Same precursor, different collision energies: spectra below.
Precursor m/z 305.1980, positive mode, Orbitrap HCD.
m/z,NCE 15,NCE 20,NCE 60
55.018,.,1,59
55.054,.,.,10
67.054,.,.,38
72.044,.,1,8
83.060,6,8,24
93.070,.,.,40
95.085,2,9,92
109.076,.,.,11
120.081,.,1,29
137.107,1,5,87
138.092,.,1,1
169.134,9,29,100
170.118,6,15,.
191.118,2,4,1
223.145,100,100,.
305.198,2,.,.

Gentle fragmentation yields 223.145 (C12H19N2O2+) as the main ion, while stronger fragmentation makes 169.134 (C9H17N2O+) the main ion.
What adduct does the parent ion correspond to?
[M+H]+
Which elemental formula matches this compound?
C16H24N4O2
Putative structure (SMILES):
Cc1cnn(CCc2nc(C3(COC)CCCCC3)no2)c1
